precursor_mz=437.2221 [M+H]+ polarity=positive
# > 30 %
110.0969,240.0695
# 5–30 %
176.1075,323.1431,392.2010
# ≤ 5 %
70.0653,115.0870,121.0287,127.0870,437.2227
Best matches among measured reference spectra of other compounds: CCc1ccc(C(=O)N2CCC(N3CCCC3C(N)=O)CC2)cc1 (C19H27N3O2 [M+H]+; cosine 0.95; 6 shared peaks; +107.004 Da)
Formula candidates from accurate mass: C21H32N4O4S (+0.9 ppm), C26H32N2O2S (-8.3 ppm), C11H34ClN10O4P (-9.7 ppm); 129 CHNOPSFCl formulas within 10 ppm
Which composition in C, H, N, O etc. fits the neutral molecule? C21H32N4O4S
Deduce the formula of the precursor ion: C21H33N4O4S+
For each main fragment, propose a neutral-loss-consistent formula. 240.0695 C11H14NO3S+, 176.1075 C11H14NO+, 110.0969 C7H12N+
Deduced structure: CC(C)CNS(=O)(=O)c1ccc(C(=O)N2CCC(N3CCCC3C(N)=O)CC2)cc1
What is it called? 1-(1-{4-[(2-methylpropyl)sulfamoyl]benzoyl}piperidin-4-yl)pyrrolidine-2-carboxamide
MS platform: Bruker timsTOF Pro 2
CE: 40 eV
CCS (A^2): 222.8
